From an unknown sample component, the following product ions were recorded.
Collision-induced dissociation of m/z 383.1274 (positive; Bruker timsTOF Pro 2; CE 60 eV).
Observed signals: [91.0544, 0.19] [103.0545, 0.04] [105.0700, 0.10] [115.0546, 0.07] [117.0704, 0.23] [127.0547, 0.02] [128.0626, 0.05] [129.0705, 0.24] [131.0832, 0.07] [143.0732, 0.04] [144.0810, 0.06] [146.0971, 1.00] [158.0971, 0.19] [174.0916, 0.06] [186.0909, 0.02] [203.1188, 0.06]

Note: [M+H]+ assumed; M = 383.1274 - 1.0073 = 382.1201 Da.
Formula: C20H19ClN4O2, +1.2 ppm, RDBE 13 (one of 149 candidates at 10 ppm).
Fragment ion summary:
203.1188 C12H15N2O+, loss of C8H5ClN2O
174.0916 C11H12NO+, loss of C9H8ClN3O
158.0971 C11H12N+, loss of C9H8ClN3O2
146.0971 C10H12N+, loss of C10H8ClN3O2
129.0705 C10H9+, loss of C10H11ClN4O2
117.0704 C9H9+, loss of C11H11ClN4O2
115.0546 C9H7+, loss of C11H13ClN4O2
105.0700 C8H9+, loss of C12H11ClN4O2
91.0544 C7H7+, loss of C13H13ClN4O2
Interpreted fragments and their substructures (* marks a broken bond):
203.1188 *CN1CCC(C(N)=O)(c2ccccc2)C1
158.0971 *CN1CCC(*)(c2ccccc2)C1
146.0971 *N1CCC(*)(c2ccccc2)C1
Confirmed: C(c1nc(-c2cccc(Cl)c2)no1)N1CCC(C(N)=O)(c2ccccc2)C1 (C20H19ClN4O2).
